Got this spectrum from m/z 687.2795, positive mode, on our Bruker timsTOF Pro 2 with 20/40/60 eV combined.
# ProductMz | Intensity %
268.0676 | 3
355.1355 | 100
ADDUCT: [2M+Na]+
FORMULA: C14H19F3N4O2
